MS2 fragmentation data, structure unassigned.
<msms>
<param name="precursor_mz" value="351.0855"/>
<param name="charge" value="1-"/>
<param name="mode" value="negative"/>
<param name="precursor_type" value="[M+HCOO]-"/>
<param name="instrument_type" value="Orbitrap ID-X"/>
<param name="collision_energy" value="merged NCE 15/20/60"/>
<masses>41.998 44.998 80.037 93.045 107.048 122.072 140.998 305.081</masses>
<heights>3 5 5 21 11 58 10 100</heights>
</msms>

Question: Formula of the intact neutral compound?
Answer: C14H15ClN4O2
Question: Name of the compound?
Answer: N-(5-CHLORO-2-METHOXYPHENYL)-1H,4H,5H,6H,7H-IMIDAZO[4,5-C]PYRIDINE-5-CARBOXAMIDE
Question: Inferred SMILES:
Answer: COc1ccc(Cl)cc1NC(=O)N1CCc2nc[nH]c2C1
